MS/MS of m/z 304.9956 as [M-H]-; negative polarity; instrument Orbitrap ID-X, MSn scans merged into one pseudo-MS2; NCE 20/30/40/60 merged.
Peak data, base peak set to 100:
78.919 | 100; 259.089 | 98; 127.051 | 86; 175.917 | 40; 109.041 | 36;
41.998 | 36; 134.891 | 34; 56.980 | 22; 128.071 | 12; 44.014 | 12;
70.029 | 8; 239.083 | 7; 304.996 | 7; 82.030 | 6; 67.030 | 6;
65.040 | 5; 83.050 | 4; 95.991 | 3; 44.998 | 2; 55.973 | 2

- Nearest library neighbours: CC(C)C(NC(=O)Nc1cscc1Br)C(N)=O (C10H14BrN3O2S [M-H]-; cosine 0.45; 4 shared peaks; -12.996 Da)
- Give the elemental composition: C10H15BrN2O2S
- What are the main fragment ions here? 175.917 C4H3BrNS-, 128.071 C6H10NO2-, 78.919 Br-, 44.014 CH2NO-, 41.998 CNO-
- Number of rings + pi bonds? 4
- Suggested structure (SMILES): Cc1nsc(Br)c1C(=O)NC(C)CC(C)O
